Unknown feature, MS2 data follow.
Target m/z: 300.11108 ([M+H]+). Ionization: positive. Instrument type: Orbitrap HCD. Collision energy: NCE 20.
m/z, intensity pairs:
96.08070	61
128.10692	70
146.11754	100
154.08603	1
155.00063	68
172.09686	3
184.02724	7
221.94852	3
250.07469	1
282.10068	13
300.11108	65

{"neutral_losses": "H2O (water) to 282.10068", "formula": "C13H18ClN3O3", "rdbe": "6", "smiles": "COCC1(O)CCN(C(=O)Nc2ccc(Cl)cn2)CC1"}
